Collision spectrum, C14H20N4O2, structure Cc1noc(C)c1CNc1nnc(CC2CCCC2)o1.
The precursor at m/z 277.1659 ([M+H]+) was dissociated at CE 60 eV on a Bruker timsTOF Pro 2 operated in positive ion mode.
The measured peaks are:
high [above 30% of base peak]: 68.050. mid [5-30%]: 67.055 110.061. low [below 5%]: 79.054 83.086 168.114.
